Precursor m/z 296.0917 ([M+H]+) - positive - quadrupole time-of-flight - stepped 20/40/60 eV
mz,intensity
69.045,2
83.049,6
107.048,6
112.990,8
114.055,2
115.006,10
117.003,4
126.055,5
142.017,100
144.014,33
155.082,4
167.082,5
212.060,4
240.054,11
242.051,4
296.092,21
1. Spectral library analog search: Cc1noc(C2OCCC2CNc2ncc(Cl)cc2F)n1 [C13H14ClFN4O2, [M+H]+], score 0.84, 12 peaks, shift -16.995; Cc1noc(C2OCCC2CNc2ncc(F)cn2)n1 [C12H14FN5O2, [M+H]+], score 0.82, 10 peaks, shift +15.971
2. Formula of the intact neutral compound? C12H14ClN5O2
3. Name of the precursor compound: 5-chloro-N-{[(2S,3S)-2-(3-methyl-1,2,4-oxadiazol-5-yl)oxolan-3-yl]methyl}pyrimidin-2-amine
4. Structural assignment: Cc1noc(C2OCCC2CNc2ncc(Cl)cn2)n1
